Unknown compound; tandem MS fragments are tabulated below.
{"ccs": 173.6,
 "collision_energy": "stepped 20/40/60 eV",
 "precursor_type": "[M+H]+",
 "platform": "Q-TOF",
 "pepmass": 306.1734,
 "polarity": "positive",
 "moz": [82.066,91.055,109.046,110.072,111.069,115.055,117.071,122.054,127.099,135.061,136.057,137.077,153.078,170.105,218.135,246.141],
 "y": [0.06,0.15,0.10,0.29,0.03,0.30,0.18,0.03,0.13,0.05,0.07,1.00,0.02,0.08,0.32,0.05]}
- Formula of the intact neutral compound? C15H20FN5O
- Can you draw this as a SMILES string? Cc1cc(F)ccc1C(C)n1cc(C(C)(C)NC(N)=O)nn1
